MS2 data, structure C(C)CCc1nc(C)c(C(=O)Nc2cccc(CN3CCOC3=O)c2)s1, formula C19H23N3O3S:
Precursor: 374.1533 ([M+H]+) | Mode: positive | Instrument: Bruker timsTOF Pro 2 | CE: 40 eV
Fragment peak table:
strong (> 30 %): m/z 132.0450 [C8H6NO+]
medium (5–30 %): m/z 154.0690 [C8H12NS+] 156.0846 [C8H14NS+] 170.0608 182.0638 [C9H12NOS+] 204.0486 212.1009 287.1221 [C16H19N2OS+] 356.1436 [C19H22N3O2S+]
weak (≤ 5 %): m/z 104.0499 [C7H6N+] 112.0220 [C5H6NS+] 113.0298 [C5H7NS+] 146.0604 [C9H8NO+] 176.0534 180.0486 [C9H10NOS+] 246.0896
